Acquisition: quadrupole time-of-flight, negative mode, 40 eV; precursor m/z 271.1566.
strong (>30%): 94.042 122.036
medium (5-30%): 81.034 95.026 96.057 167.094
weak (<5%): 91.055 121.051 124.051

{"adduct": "[M-H]-", "precursor_ion": "C15H19N4O-", "formula": "C15H20N4O", "rdbe": "8", "smiles": "CCN(Cc1ccccc1C)C(=O)CCc1nnc[nH]1"}
